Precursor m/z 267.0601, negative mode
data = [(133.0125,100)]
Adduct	[M-H]-
Formula	C15H12N2OS
Precursor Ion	C15H11N2OS-
Fragments	133.0125 C8H5S-
Groups	amide; benzene ring; pyridine; thiophene
Smiles	O=C(NCc1cccnc1)c1csc2ccccc12
Instrument	Bruker timsTOF Pro 2
Collision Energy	60 eV
Ccs	164.4
